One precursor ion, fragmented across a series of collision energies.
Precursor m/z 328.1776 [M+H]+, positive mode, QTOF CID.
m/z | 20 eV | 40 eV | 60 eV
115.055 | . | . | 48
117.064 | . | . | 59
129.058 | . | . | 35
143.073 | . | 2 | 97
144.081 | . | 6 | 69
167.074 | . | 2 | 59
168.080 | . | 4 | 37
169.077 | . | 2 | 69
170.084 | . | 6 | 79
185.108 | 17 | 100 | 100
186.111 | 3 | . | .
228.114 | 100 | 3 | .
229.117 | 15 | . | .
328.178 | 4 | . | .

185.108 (C12H13N2+) becomes the base peak at high energy, while 228.114 (C13H14N3O+) holds that role at low energy.
FRAGMENTS	228.114 C13H14N3O+, 185.108 C12H13N2+, 170.084 C11H10N2+, 169.077 C11H9N2+, 168.080 C12H10N+, 167.074 C12H9N+
FORMULA	C17H21N5O2
SMILES	c1(C)cc(C)n(-c2ccccc2CNC(=O)N2CCNC(=O)C2)n1
